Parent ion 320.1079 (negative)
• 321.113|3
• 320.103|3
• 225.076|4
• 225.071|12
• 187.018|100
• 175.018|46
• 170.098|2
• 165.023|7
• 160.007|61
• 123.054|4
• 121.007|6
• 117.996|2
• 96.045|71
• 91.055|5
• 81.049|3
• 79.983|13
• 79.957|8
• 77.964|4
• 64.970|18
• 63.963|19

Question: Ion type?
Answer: [M-H]-
Question: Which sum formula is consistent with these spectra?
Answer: C15H19N3O3S
Question: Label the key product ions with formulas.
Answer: 175.018 C5H7N2O3S-; 160.007 C5H6NO3S-; 96.045 C5H6NO-
Question: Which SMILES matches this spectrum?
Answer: O=S(=O)(NC1CNCC1c1ccccc1)c1c(C)noc1C
Question: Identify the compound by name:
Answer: rac-3,5-dimethyl-N-[(3R,4S)-4-phenylpyrrolidin-3-yl]-1,2-oxazole-4-sulfonamide
Question: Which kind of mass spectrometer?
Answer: Bruker timsTOF Pro 2
Question: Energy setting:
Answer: 40 eV
Question: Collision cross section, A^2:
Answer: 170.0
